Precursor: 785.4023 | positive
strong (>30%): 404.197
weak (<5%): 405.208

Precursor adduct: [2M+Na]+. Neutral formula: C22H27N3O3. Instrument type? Bruker timsTOF Pro 2. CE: 40 eV. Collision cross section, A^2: 267.8.
